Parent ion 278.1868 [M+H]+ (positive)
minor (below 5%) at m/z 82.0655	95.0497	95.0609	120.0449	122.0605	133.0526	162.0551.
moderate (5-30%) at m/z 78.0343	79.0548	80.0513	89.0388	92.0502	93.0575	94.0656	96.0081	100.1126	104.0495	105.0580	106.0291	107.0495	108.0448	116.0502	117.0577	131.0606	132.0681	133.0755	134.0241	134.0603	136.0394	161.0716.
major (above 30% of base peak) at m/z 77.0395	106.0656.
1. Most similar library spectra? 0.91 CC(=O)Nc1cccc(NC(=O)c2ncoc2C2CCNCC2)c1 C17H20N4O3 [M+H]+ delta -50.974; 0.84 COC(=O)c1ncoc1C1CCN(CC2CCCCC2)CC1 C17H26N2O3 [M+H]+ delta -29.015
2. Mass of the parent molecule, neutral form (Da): 277.1790
3. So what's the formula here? C15H23N3O2
4. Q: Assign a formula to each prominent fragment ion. 134.0603 C8H8NO+; 132.0681 C8H8N2+; 117.0577 C8H7N+; 116.0502 C8H6N+; 107.0495 C7H7O+; 106.0656 C7H8N+; 80.0513 C5H6N+; 79.0548 C6H7+
5. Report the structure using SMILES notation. CC1(C)CCN(C(=O)c2ncoc2C2CCNCC2)C1
6. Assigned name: 4-[4-(3,3-dimethylpyrrolidine-1-carbonyl)-1,3-oxazol-5-yl]piperidine
7. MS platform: Bruker timsTOF Pro 2
8. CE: 60 eV
9. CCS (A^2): 166.9
